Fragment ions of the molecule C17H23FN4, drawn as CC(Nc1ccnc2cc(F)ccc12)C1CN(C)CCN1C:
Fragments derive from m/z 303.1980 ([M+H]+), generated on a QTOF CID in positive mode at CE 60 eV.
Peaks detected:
|ProductMz|int|
|-----|-----|
|163.067|32|
|148.056|68|
|112.100|39|
|98.097|83|
|97.077|50|
|96.081|55|
|84.081|100|
|83.073|58|
|82.065|61|
|81.057|19|
|72.081|36|
|70.065|64|
Collision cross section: 168.7
